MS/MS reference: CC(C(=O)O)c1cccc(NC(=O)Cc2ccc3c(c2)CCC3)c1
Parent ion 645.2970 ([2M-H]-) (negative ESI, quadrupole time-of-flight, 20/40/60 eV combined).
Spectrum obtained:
ms2 = {120.0815: 107, 131.0865: 87, 157.0660: 122, 278.1560: 999, 322.1457: 342}
Collision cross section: 240.1
